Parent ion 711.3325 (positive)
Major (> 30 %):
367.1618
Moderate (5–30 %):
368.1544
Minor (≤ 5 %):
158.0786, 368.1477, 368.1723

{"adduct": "[2M+Na]+", "formula": "C17H23F3N2O2", "precursor_ion": "C34H46F6N4NaO4+", "smiles": "CC(C)C(CNC(=O)c1ccccc1C(F)(F)F)N1CCOCC1", "instrument": "Bruker timsTOF Pro 2", "collision_energy": "20/40/60 eV combined"}
